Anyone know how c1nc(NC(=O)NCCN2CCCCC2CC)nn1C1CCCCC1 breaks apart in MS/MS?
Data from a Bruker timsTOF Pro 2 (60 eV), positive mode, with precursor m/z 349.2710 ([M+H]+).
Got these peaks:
111.031 ... 1.00 [C3H3N4O+]
154.073 ... 0.56 [C5H8N5O+]
140.144 ... 0.12 [C9H18N+]
85.052 ... 0.06 [C2H5N4+]
99.056 ... 0.06 [C4H7N2O+]
110.047 ... 0.04 [C3H4N5+]
183.150 ... 0.03 [C10H19N2O+]
236.151 ... 0.03 [C11H18N5O+]
CCS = 194.8
